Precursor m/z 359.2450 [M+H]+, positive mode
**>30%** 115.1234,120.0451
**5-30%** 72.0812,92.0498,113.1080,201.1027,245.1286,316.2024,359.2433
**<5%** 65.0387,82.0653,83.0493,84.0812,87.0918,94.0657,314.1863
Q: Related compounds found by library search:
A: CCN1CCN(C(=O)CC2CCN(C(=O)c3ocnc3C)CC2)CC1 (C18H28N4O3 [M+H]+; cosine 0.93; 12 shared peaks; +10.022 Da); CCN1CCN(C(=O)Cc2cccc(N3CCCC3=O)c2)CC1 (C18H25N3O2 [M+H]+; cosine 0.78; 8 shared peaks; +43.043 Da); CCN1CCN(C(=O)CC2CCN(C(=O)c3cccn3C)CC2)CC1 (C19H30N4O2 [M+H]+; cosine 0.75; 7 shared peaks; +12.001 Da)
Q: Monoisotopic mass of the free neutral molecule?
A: 358.2369
Q: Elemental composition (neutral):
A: C20H30N4O2
Q: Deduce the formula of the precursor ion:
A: C20H31N4O2+
Q: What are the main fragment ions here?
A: 316.2024 C18H26N3O2+; 245.1286 C14H17N2O2+; 201.1027 C12H13N2O+; 120.0451 C7H6NO+; 115.1234 C6H15N2+; 113.1080 C6H13N2+; 92.0498 C6H6N+; 72.0812 C4H10N+
Q: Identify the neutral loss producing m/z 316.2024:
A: C2H5N
Q: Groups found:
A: amide; tertiary amine; pyridine; piperidine; piperazine
Q: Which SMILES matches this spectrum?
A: CCN1CCN(C(=O)CC2CCN(C(=O)c3ccnc(C)c3)CC2)CC1
Q: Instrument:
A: Bruker timsTOF Pro 2
Q: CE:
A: 40 eV
Q: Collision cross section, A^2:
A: 184.5
